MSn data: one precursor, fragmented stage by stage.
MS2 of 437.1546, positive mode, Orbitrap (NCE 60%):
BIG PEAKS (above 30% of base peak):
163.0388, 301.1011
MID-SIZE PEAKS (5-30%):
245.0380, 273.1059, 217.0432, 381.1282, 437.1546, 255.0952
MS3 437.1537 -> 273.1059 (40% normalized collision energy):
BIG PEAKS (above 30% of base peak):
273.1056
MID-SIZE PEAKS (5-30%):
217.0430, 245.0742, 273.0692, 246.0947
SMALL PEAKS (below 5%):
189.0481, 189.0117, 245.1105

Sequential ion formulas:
C24H25N2O4S+ -(C9H8O3)-> C15H17N2OS+
- Identify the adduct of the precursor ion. [M+H]+
- Which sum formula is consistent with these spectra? C24H24N2O4S
- Identify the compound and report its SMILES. CCc1c2c(nc3sc(C(=O)c4ccc5c(c4)OCCO5)c(N)c13)CC(C)(C)CC2=O
